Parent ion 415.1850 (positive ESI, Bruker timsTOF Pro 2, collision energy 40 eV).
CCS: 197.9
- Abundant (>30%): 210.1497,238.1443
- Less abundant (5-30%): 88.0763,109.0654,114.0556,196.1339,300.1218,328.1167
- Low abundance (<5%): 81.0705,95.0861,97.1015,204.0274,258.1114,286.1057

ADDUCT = [M+H]+
FORMULA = C20H25F3N2O4
SMILES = C1COCCN1C(=O)CC1(CC(=O)Nc2ccc(OC(F)(F)F)cc2)CCCC1
